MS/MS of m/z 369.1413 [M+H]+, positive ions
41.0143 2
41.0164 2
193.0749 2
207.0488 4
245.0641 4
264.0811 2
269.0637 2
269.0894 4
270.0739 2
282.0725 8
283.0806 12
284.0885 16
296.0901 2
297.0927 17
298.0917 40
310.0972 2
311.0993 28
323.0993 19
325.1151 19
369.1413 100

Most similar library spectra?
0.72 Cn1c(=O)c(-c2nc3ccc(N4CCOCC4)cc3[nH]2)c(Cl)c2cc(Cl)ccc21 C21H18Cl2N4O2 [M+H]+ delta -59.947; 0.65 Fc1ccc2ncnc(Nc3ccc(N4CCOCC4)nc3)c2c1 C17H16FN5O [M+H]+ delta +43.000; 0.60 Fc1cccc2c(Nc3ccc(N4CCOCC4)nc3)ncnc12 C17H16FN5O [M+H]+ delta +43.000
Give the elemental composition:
C21H18F2N2O2
What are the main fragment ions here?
323.0993 C19H13F2N2O+; 311.0993 C18H13F2N2O+; 298.0917 C17H12F2N2O+
Elucidated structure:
Oc1c(F)cc(-c2cnccc2-c2ccc(N3CCOCC3)cc2)cc1F
Which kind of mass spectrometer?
Orbitrap ID-X
Collision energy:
60% (normalized)
